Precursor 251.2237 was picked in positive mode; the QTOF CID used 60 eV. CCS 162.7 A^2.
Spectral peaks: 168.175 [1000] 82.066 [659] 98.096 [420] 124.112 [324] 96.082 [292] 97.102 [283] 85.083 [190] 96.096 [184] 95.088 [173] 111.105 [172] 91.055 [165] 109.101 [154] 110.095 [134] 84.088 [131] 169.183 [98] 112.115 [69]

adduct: [M+H]+
formula: C14H26N4
smiles: c1nc(CN2CCCC(CC)(CC)CC2)n(C)n1
